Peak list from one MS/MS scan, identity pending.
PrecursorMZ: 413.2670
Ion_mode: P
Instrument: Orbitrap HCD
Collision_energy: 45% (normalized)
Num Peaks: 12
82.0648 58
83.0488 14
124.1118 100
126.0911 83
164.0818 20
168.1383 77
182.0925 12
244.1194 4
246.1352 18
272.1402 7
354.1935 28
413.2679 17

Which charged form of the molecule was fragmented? [M+H]+. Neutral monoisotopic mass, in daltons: 412.2587. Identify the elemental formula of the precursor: C22H33N6O2+. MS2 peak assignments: 354.1935 C19H24N5O2+, 168.1383 C10H18NO+, 126.0911 C7H12NO+, 124.1118 C8H14N+, 82.0648 C5H8N+. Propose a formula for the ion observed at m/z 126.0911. C7H12NO+. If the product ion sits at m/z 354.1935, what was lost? C3H9N. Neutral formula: C22H32N6O2. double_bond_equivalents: 10. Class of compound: Organoheterocyclic compounds / Piperidines. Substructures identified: amide; tertiary amine; piperidine; pyrazole. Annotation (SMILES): C1CN(C(=O)CC2CCN(C(C)C)CC2)Cc2c(-c3nc(C4CC4)no3)nn(C)c21.
